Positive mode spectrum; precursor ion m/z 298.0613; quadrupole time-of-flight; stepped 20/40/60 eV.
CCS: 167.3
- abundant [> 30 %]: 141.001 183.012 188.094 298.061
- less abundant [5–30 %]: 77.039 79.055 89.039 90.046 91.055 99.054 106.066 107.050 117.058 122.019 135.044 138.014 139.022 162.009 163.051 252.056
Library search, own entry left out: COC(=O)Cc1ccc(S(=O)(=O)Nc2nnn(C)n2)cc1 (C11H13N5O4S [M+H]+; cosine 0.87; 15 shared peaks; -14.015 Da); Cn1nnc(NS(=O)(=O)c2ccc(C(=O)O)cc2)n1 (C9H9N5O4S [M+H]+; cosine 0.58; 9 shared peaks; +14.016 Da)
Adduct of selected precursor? [M+H]+
Monoisotopic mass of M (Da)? 297.0532
Formula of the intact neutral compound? C10H11N5O4S
Can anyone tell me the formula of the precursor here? C10H12N5O4S+
Diagnostic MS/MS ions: 91.055 = benzyl/tropylium, 77.039 = phenyl
Identify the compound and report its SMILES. Cn1nnc(NS(=O)(=O)c2ccc(CC(=O)O)cc2)n1
